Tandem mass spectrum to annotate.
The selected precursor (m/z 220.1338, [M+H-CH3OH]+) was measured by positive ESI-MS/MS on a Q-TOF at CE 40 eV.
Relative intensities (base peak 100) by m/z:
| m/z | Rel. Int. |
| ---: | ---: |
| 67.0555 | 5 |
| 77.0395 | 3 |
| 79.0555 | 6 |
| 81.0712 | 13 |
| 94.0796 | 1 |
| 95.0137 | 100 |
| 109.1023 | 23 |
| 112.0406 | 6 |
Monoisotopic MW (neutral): 251.1521
Looking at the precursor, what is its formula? C13H18NO2+
Label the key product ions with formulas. 112.0406 C5H6NO2+; 109.1023 C8H13+; 95.0137 C5H3O2+; 81.0712 C6H9+; 79.0555 C6H7+
Fragment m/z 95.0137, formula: C5H3O2+
m/z 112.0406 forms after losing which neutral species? C8H12
Which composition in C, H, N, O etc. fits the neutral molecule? C14H21NO3
Calculate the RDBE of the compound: 5
Functional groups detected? amide; methoxy; furan
Q: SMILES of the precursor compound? COC1(CNC(=O)c2ccco2)CCC(C)CC1
